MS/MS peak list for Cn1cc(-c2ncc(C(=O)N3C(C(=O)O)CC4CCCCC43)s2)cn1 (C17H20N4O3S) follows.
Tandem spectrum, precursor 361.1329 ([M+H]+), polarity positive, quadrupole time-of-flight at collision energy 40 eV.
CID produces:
361.1338,100 C17H21N4O3S+; 166.0445,96 C7H8N3S+; 317.1440,87 C16H21N4OS+; 176.1081,62; 192.0235,52 C8H6N3OS+; 210.0340,52; 164.0286,36 C7H6N3S+; 333.1382,33 C16H21N4O2S+; 125.0181,32; 108.0564,30; 315.1277,28 C16H19N4OS+; 194.0388,27 C8H8N3OS+
Ion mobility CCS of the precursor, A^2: 188.8
